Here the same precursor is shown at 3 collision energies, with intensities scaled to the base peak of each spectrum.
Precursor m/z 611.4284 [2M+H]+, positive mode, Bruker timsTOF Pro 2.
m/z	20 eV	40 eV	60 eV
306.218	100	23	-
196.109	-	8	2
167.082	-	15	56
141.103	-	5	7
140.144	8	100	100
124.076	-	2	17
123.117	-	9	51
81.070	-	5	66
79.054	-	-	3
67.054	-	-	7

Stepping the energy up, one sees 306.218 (C17H28N3O2+) lose its lead to 140.144 (C9H18N+).
FORMULA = C17H27N3O2
SMILES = Cc1noc(C)c1CCNC(=O)NC1CC1C1CCCCC1
